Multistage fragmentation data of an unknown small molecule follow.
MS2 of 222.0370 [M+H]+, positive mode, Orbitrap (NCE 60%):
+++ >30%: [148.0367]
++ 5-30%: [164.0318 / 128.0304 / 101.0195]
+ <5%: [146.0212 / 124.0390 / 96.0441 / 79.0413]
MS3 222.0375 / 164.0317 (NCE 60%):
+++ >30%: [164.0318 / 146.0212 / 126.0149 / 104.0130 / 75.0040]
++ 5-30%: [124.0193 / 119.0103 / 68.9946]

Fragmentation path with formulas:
C8H7F3NO3+, minus C2H2O2 gives C6H5F3NO+
1. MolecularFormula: C8H6F3NO3
2. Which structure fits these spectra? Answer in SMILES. O=C(O)Cn1cc(C(F)(F)F)ccc1=O
